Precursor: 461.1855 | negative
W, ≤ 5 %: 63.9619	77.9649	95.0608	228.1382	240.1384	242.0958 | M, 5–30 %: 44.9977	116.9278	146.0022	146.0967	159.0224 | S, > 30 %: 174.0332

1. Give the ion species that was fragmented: [M+HCOO]-
2. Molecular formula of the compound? C21H28N4O3S
3. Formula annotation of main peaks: 77.9649 NO2S-
4. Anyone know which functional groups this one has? amide; sulfonamide; benzene ring; piperidine; imidazole
5. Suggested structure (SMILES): N(C(=O)C1CCN(S(=O)(=O)c2cn(CC)cn2)CC1)c1cccc2c1CCCC2
6. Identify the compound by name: 1-[(1-ethyl-1H-imidazol-4-yl)sulfonyl]-N-(5,6,7,8-tetrahydronaphthalen-1-yl)piperidine-4-carboxamide
7. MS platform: Orbitrap ID-X
8. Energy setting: 60% (normalized)
